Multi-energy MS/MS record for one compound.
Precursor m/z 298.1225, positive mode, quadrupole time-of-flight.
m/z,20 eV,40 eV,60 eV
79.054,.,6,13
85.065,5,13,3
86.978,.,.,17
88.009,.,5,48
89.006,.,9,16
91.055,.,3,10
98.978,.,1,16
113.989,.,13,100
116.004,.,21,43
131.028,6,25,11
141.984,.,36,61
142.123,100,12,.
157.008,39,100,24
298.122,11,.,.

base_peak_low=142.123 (C8H16NO+); base_peak_high=113.989 (C3H2N2OS+)
adduct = [M+H]+
fragments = 157.008 C5H5N2O2S+, 142.123 C8H16NO+, 141.984 C4H2N2O2S+, 131.028 C4H7N2OS+, 116.004 C3H4N2OS+, 113.989 C3H2N2OS+, 98.978 C3HNOS+, 91.055 C7H7+
formula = C13H19N3O3S
smiles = COc1cnc(NC(=O)NC2(C3CCCCO3)CC2)s1
